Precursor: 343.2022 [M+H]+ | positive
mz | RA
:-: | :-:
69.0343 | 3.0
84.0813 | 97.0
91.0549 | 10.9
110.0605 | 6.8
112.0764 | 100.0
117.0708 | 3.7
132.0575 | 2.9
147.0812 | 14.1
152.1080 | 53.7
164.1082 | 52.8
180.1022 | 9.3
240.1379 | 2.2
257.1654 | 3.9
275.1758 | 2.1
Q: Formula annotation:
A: C20H26N2O3
Q: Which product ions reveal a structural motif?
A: 84.0813 = tetrahydropyridinium (piperidine type)
Q: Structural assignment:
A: COc1cccc(C2(NC(=O)C3CCCN(C(=O)C4CC4)C3)CC2)c1
Q: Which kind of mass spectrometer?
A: Bruker timsTOF Pro 2
Q: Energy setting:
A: 40 eV
Q: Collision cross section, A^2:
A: 180.3
